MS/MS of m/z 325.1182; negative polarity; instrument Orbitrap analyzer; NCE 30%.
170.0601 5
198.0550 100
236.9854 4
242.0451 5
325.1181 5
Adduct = [M-H]-
Neutral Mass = 326.1267
Candidate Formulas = C13H18F4N2O3 (+0.4 ppm), C14H22F3O3P (-1.2 ppm), C12H23ClN2O6 (+3.1 ppm), C18H18N2O4 (-3.6 ppm); 27 CHNOPSFCl formulas within 5 ppm
Formula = C18H18N2O4
Groups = amide, benzene ring
Smiles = Cn1c(C(=O)NCC2CCCO2)cc2c(=O)oc3ccccc3c21
Name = 1-METHYL-4-OXO-N-[(OXOLAN-2-YL)METHYL]-1H,4H-CHROMENO[4,3-B]PYRROLE-2-CARBOXAMIDE
